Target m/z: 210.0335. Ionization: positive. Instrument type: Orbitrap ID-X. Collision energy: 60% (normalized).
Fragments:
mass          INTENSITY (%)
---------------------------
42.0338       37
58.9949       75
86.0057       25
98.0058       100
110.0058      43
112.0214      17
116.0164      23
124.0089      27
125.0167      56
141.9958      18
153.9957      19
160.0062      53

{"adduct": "[M+H]+", "formula": "C8H7N3O2S", "groups": "carboxylic acid, pyrazole, thiazole", "smiles": "Cn1cc(-c2ncc(C(=O)O)s2)cn1"}
